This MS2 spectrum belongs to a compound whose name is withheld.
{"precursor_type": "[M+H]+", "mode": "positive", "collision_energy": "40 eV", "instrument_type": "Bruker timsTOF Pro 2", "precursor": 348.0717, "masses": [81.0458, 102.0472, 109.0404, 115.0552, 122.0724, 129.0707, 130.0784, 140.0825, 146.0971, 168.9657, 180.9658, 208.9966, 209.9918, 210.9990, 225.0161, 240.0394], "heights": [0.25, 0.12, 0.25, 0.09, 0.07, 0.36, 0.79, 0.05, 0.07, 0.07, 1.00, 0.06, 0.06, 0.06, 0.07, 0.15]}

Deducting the [M+H]+ adduct from the precursor gives 348.0717 - 1.0073 = 347.0644 Da.
The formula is C16H18BrN3O (+3.2 ppm, RDBE 9).
Taking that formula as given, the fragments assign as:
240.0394 C11H15BrN+, loss of C5H4N2O
180.9658 C8H6Br+, loss of C8H13N3O
130.0784 C10H10+, loss of C6H9BrN3O
129.0707 C10H9+, loss of C6H10BrN3O
115.0552 C9H7+, loss of C7H12BrN3O
109.0404 C5H5N2O+, loss of C11H14BrN
81.0458 C4H5N2+, loss of C12H14BrNO
Cleavage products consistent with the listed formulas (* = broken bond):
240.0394 *N(C)CC1(c2ccc(Br)cc2)CC1
130.0784 *CC1(c2ccc(*)cc2)CC1
129.0707 *CC1(c2ccc(*)cc2)CC1
115.0552 *c1ccc(C2(*)CC2)cc1
All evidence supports C16H18BrN3O with the connectivity CN(CC1(c2ccc(Br)cc2)CC1)C(=O)Cc1ccn[nH]1.
